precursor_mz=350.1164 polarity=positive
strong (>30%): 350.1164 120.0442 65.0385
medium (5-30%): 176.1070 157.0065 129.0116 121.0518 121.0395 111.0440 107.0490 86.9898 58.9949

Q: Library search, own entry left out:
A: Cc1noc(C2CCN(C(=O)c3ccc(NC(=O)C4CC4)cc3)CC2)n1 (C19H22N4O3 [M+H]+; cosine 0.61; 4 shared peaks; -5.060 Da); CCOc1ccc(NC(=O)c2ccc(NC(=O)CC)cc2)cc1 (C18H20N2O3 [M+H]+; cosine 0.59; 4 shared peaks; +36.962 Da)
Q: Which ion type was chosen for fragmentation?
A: [M+H]+
Q: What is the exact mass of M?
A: 349.1096
Q: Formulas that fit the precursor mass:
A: C16H19N3O4S (-1.4 ppm), C14H13F2N7O2 (-2.2 ppm), C16H16F5NO2 (-2.9 ppm), C11H22F2NO7P (-3.1 ppm), C16H16FN3O5 (+4.9 ppm); 45 CHNOPSFCl formulas within 5 ppm
Q: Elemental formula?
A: C16H19N3O4S
Q: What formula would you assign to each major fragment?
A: 176.1070 C11H14NO+; 120.0442 C7H6NO+; 86.9898 C3H3OS+; 65.0385 C5H5+; 58.9949 C2H3S+
Q: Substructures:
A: carboxylic acid; thioether; benzene ring
Q: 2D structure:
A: CCCCOc1ccc(C=NNC2=NC(=O)C(CC(=O)O)S2)cc1
Q: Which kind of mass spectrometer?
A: Orbitrap ID-X, MSn scans merged into one pseudo-MS2
Q: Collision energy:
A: merged NCE 20/30/40/45/60
